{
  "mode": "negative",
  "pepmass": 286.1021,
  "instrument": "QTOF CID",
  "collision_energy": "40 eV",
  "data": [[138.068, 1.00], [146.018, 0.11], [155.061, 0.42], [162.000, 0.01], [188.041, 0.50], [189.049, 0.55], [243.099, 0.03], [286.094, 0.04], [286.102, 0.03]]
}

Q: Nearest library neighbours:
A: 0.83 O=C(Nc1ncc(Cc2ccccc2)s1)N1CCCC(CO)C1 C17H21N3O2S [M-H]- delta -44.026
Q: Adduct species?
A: [M-H]-
Q: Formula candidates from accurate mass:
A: C15H17N3OS (+0.5 ppm), C10H12F3N7 (-4.4 ppm), C7H16ClF2N7O (+7.3 ppm); 30 CHNOPSFCl formulas within 10 ppm
Q: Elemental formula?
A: C15H17N3OS
Q: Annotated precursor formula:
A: C15H16N3OS-
Q: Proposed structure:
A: Cc1ccccc1-c1cnc(NC(=O)C2CCNC2)s1
Q: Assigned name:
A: N-[5-(2-methylphenyl)-1,3-thiazol-2-yl]pyrrolidine-3-carboxamide
